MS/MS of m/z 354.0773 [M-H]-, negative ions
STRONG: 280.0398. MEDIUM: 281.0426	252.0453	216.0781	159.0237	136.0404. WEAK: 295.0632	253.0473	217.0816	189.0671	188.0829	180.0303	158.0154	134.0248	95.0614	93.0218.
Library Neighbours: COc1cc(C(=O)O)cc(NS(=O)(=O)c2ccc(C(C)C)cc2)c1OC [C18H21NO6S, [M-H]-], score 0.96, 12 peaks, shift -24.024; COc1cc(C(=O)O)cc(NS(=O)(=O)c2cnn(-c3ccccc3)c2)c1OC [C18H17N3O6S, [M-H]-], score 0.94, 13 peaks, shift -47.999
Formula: C14H17N3O6S
Fragments: 280.0398 C11H10N3O4S-, 180.0303 C8H6NO4-, 136.0404 C7H6NO2-, 95.0614 C5H7N2-
Smiles: COc1cc(C(=O)O)cc(NS(=O)(=O)c2cnn(C)c2C)c1OC
Name: 3-(1,5-dimethyl-1H-pyrazole-4-sulfonamido)-4,5-dimethoxybenzoic acid
Instrument: Bruker timsTOF Pro 2
Collision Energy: 40 eV
Ccs: 177.4
